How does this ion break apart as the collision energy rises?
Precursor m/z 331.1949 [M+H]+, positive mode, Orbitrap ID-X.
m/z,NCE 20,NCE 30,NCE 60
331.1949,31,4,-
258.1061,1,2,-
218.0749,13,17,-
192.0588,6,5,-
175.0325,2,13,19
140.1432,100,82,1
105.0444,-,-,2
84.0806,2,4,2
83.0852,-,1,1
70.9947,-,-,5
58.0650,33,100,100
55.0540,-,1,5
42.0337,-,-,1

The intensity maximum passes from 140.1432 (C9H18N+) at low energy to 58.0650 (C3H8N+) at high energy.
{"fragments": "218.0749 C11H12N3S+; 175.0325 C9H7N2S+; 140.1432 C9H18N+; 58.0650 C3H8N+", "formula": "C18H26N4S", "smiles": "CC1(C)CC(NCc2csc(-c3ccccn3)n2)CC(C)(C)N1", "name": "2,2,6,6-tetramethyl-N-{[2-(pyridin-2-yl)-1,3-thiazol-4-yl]methyl}piperidin-4-amine"}
